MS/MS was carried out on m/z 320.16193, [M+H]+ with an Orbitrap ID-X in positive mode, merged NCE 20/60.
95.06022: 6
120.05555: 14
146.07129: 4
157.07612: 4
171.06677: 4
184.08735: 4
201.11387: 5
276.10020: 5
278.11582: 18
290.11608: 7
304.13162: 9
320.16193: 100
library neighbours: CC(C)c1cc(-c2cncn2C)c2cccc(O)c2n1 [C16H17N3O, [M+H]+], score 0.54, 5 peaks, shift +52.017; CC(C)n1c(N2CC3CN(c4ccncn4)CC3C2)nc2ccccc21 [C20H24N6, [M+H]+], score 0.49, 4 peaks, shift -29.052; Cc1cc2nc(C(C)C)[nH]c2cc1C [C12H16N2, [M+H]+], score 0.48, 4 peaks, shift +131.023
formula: C17H17N7
fragments: 304.13162 C16H14N7+, 278.11582 C14H12N7+, 120.05555 C6H6N3+
class: Diazines / Pyrimidines and pyrimidine derivatives
smiles: c1(Nc2nccc(-c3cnc(N)nc3CC3CC3)n2)ccncc1
name: Pik-iii
